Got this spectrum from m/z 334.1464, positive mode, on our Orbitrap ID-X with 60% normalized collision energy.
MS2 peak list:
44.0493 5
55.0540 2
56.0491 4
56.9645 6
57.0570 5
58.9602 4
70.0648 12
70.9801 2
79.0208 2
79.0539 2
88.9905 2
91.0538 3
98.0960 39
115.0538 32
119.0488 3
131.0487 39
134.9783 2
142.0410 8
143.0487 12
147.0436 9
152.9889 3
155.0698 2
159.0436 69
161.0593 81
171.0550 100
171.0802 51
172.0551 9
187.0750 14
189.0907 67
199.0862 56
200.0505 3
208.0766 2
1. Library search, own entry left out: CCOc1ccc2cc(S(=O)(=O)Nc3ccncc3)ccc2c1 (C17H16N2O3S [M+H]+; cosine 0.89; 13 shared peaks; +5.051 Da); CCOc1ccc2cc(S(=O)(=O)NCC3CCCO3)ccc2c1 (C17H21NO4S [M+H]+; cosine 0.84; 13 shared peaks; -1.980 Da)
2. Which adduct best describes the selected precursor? [M+H]+
3. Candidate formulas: C16H25F2NS2 (-1.6 ppm), C18H23NO3S (-2.2 ppm), C11H20FN7O2S (+2.4 ppm); 23 CHNOPSFCl formulas within 5 ppm
4. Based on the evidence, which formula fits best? C18H23NO3S
5. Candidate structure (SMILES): c1(OCC)ccc2cc(S(=O)(=O)N3CCCCCC3)ccc2c1
